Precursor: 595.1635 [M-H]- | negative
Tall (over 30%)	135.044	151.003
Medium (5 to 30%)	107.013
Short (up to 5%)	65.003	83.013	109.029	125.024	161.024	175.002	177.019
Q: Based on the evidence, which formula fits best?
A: C27H32O15
Q: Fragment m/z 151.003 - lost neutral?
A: C20H28O11
Q: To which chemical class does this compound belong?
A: Flavonoids
Q: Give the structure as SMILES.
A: CC1OC(OC2C(Oc3cc(O)c4c(c3)OC(c3ccc(O)c(O)c3)CC4=O)OC(CO)C(O)C2O)C(O)C(O)C1O
Q: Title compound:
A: Neoeriocitrin
Q: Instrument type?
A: Orbitrap ID-X
Q: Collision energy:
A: NCE 60
